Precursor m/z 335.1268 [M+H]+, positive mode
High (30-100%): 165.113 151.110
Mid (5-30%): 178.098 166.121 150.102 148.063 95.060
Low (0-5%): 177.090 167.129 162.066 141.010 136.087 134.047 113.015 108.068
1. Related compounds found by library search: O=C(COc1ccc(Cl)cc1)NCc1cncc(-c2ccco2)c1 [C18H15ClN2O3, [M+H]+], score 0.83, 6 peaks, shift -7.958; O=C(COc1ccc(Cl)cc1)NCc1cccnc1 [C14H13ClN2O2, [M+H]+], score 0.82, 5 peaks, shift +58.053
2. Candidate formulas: C15H19N4O3P (+0.1 ppm), C11H24F2N2O3S2 (-0.4 ppm), C16H19ClN4O2 (-0.4 ppm), C9H18F4N6OS (-1.1 ppm), C9H16ClFN10O (+4.2 ppm); 37 CHNOPSFCl formulas within 5 ppm
3. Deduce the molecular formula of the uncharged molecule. C16H19ClN4O2
4. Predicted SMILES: Cc1cc(CNC(=O)COc2ccc(Cl)cc2)nc(N(C)C)n1
5. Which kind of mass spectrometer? Orbitrap ID-X
6. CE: 60% (normalized)
